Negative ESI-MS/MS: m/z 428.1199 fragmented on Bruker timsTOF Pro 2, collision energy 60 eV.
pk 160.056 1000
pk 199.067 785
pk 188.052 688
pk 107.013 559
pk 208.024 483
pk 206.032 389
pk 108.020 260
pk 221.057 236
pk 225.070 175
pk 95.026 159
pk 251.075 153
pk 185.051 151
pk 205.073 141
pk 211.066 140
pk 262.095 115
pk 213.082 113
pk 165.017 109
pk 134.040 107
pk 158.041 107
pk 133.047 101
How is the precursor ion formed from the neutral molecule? [M-H]-. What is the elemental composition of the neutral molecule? C20H20FN5O3S. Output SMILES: Cc1sc(=O)n(CC(=O)Nc2cnn(CC(=O)NC3CC3)c2)c1-c1ccc(F)cc1.
